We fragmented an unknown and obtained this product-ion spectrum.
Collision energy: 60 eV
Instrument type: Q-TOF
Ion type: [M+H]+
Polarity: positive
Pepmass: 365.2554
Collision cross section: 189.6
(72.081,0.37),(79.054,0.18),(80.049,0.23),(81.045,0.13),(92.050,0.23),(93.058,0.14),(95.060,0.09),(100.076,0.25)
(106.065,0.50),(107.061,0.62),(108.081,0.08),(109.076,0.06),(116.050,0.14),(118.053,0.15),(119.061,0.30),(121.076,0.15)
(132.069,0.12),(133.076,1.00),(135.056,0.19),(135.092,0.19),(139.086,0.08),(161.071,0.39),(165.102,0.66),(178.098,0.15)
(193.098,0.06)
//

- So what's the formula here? C19H32N4O3
- Structure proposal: COCCn1cc(C2C(CNC3CCOC3)CC(=O)N2C(C)(C)C)cn1
- Which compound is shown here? (4S,5R)-1-tert-butyl-5-[1-(2-methoxyethyl)-1H-pyrazol-4-yl]-4-{[(oxolan-3-yl)amino]methyl}pyrrolidin-2-one
